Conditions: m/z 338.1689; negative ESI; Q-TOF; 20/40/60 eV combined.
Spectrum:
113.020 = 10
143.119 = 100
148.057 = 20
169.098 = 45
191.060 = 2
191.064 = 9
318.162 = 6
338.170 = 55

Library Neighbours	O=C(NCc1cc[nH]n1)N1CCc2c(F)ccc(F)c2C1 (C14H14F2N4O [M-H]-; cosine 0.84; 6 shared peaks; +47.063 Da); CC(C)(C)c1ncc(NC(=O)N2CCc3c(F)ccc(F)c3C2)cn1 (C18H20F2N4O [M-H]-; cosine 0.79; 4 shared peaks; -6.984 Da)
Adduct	[M-H]-
Formula	C17H23F2N3O2
Fragments	318.162 C17H21FN3O2-; 169.098 C8H13N2O2-; 148.057 C9H7FN-; 143.119 C7H15N2O-; 113.020 C6H3F2-
Smiles	N(CCNC(=O)C(C)(C)C)C(=O)N1CCc2c(F)ccc(F)c2C1
